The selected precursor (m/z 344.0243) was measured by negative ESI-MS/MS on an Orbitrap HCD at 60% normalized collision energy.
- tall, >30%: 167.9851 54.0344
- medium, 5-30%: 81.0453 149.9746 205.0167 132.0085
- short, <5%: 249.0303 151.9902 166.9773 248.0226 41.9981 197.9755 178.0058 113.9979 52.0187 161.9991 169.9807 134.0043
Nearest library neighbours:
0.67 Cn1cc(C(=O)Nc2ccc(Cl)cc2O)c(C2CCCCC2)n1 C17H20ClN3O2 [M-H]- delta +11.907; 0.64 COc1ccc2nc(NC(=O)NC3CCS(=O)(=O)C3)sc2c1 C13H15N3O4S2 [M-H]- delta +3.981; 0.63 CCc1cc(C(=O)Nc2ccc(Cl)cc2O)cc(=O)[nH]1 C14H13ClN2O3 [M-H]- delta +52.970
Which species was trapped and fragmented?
[M-H]-
Formula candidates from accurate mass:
C12H13ClF4NO2P (+2.1 ppm), C7H15Cl2F2N3O6 (+2.8 ppm), C13H10ClF2N3O4 (-3.5 ppm); 55 CHNOPSFCl formulas within 5 ppm
Anyone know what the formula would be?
C13H10ClF2N3O4
Telltale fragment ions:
41.9981 = cyanate
Please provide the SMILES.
Cn1ncc(C(=O)O)c1C(=O)Nc1ccc(OC(F)F)c(Cl)c1
